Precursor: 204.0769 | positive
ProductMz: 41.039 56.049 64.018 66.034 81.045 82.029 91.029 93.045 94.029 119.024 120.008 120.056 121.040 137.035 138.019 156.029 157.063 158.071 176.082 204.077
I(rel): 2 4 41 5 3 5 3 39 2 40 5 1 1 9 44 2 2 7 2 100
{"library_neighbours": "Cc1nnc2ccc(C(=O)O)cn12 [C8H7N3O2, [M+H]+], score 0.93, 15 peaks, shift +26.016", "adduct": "[M+H]+", "neutral_mass": "203.0695", "formula": "C10H9N3O2", "fragments": "158.071 C9H8N3+", "neutral_losses": "CH2O2 (formic acid (or H2O + CO)) to 158.071", "smiles": "O=C(O)c1ccc2nnc(C3CC3)n2c1", "instrument": "Orbitrap ID-X, MSn scans merged into one pseudo-MS2", "collision_energy": "NCE 20/40/45/60 merged"}
